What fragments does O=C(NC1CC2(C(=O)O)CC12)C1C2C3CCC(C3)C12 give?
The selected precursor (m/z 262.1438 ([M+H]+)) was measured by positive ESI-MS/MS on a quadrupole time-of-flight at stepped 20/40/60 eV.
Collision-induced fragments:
{65.0385, 0.06} C5H5+|{67.0538, 0.03} C5H7+|{77.0388, 0.15} C6H5+|{79.0542, 0.31} C6H7+|{83.0490, 0.03} C5H7O+|{91.0542, 0.05} C7H7+|{93.0337, 0.26} C6H5O+|{93.0701, 0.04} C7H9+|{105.0695, 0.03} C8H9+|{107.0852, 0.08} C8H11+|{110.0605, 0.05} C6H8NO+|{110.0963, 0.04} C7H12N+|{117.0712, 0.06} C9H9+|{135.0801, 0.21} C9H11O+|{152.1077, 0.25} C9H14NO+|{216.1405, 0.05} C14H18NO+|{244.1338, 1.00} C15H18NO2+|{262.1439, 0.59} C15H20NO3+
CCS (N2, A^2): 164.9
